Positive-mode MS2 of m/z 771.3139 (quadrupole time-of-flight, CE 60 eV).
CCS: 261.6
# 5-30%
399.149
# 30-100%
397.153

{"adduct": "[2M+Na]+", "formula": "C18H23ClN6O"}
